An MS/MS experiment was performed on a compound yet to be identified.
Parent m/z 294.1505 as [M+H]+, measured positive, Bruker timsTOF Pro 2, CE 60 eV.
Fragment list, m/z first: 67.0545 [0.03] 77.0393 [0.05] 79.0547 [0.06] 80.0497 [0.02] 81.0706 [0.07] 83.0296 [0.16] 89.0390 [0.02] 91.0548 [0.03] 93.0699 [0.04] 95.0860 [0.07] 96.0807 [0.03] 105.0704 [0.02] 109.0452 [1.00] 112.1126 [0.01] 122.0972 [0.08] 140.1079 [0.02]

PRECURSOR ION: C16H21FNO3+
DIAGNOSTIC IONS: 109.0452 = fluorobenzyl; 91.0548 = benzyl/tropylium
FORMULA: C16H20FNO3
RDBE: 7
GROUPS: carboxylic acid, amide, benzene ring, piperidine, aryl fluoride
SMILES: O=C(O)CCC1CCN(C(=O)Cc2cccc(F)c2)CC1
NAME: 3-{1-[2-(3-fluorophenyl)acetyl]piperidin-4-yl}propanoic acid
